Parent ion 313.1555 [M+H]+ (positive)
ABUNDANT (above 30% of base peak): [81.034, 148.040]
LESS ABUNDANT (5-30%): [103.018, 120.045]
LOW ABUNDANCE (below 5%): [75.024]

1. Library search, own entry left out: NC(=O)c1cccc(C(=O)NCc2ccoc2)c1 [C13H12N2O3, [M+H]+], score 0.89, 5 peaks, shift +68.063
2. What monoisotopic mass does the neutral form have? 312.1474
3. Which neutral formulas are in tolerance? C10H22ClFN6O2 (+1.7 ppm), C18H20N2O3 (+2.7 ppm), C13H26F2N2S2 (-7.4 ppm), C13H18F2N6O (-8.9 ppm), C15H21F5O (-9.7 ppm); 36 CHNOPSFCl formulas within 10 ppm
4. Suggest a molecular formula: C18H20N2O3
5. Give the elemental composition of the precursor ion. C18H21N2O3+
6. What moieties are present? amide, benzene ring, furan
7. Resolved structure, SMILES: c1(CN(C(=O)c2ccc(C(N)=O)cc2)C2CCCC2)ccco1
8. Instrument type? Bruker timsTOF Pro 2
9. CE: 40 eV
10. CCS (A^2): 176.9
